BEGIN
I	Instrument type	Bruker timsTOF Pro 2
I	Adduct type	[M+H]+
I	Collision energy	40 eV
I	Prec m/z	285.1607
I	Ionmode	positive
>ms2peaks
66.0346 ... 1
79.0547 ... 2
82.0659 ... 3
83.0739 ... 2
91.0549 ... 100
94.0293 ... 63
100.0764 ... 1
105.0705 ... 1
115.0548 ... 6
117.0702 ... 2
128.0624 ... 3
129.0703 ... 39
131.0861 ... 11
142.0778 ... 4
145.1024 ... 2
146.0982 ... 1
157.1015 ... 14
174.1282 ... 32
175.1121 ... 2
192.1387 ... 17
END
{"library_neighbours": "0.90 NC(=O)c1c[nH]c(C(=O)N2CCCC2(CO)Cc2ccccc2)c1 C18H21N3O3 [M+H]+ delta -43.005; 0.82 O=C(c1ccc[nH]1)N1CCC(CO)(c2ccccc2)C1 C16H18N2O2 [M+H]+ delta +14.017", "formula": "C17H20N2O2", "smiles": "O=C(c1ccc[nH]1)N1CCCC1(CO)Cc1ccccc1"}
